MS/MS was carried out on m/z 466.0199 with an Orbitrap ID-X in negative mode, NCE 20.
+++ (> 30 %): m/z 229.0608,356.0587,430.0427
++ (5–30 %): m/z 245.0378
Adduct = [M+Cl]-
Neutral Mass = 431.0507
Formula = C20H15ClFN3O3S
Neutral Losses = ClH (hydrogen chloride) to 430.0427
Groups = amide; thioether; benzene ring; furan; pyrimidine; aryl fluoride; aryl chloride
Smiles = c1(=O)c2oc3ccccc3c2nc(SCC(=O)Nc2ccc(F)c(Cl)c2)n1CC
